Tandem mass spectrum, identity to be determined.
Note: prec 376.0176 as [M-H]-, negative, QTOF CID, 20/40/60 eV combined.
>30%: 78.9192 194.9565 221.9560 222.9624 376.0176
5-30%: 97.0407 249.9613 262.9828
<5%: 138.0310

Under [M-H]-, neutral M equals 376.0176 + 1.0073 = 377.0249 Da.
The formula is C13H12BrN7O2 (+3.4 ppm, RDBE 11).
Can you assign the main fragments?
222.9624 C7H4BrN4-, loss of C6H7N3O2
138.0310 C5H4N3O2-, loss of C8H7BrN4
97.0407 C4H5N2O-, loss of C9H6BrN5O
78.9192 Br-, loss of C13H11N7O2; bromide
Structural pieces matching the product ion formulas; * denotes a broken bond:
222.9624 *n1nnc(-c2ccc(Br)cc2)n1
138.0310 *c1nc(CC(=O)NC)no1
97.0407 *Cc1noc(C*)n1
Conclusion: 2-(5-{[5-(4-bromophenyl)-2H-1,2,3,4-tetrazol-2-yl]methyl}-1,2,4-oxadiazol-3-yl)-N-methylacetamide, C13H12BrN7O2, c1(CC(=O)NC)noc(Cn2nnc(-c3ccc(Br)cc3)n2)n1.
